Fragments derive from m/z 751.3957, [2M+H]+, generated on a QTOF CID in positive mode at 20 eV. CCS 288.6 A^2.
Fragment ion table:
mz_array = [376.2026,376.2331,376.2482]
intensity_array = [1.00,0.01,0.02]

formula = C23H25N3O2
fragments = 376.2026 C23H26N3O2+
